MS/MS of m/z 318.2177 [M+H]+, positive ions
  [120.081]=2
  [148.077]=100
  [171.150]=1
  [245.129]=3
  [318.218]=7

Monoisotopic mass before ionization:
317.2103
Elemental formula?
C18H27N3O2
Give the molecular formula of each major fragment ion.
148.077 C9H10NO+
Substructure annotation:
amide, pyridine, pyrrolidine
Top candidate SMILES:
CCN(CC)C(=O)C1CCCN1C(=O)CCCc1ccccn1
Which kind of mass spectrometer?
Bruker timsTOF Pro 2
CE:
20 eV
CCS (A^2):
172.6
